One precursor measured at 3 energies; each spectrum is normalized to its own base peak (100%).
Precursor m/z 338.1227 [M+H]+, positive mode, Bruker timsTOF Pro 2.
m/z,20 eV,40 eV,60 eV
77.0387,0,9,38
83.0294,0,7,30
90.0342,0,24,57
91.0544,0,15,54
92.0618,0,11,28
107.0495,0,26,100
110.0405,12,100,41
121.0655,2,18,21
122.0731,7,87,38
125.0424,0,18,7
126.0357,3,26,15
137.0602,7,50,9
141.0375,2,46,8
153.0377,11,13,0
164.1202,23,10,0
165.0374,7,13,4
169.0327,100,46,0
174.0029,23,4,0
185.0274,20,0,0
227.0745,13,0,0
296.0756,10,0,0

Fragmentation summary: 296.0756 C14H15FNO3S+, 227.0745 C11H15O3S+, 185.0274 C8H9O3S+, 174.0029 C6H5FNO2S+, 165.0374 C9H9OS+, 125.0424 C7H9S+, 122.0731 C8H10O+, 110.0405 C6H5FN+. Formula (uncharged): C17H20FNO3S. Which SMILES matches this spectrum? CCCOc1cc(C)c(C)cc1S(=O)(=O)Nc1ccccc1F.
